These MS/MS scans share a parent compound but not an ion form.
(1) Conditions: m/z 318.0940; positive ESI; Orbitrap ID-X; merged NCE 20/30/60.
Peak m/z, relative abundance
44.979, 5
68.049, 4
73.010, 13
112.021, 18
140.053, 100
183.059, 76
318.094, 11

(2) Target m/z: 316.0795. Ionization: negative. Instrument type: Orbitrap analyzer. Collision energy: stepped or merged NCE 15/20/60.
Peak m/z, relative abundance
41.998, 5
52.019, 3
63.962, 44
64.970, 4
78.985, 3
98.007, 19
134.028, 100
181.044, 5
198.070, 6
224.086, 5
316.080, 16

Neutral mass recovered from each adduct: 317.0867 from 318.0940 as [M+H]+; 317.0868 from 316.0795 as [M-H]-.
FORMULA: C12H19N3O3S2
FRAGMENTS: from the [M+H]+ precursor, 183.059 C8H11N2OS+, 140.053 C7H10NS+, 112.021 C5H6NS+, 73.010 C3H5S+, 44.979 CHS+
SMILES: CCC(NC(=O)N1CCS(=O)(=O)CC1)c1nc(C)cs1
NAME: N-[1-(4-methyl-1,3-thiazol-2-yl)propyl]-1,1-dioxo-1lambda6-thiomorpholine-4-carboxamide
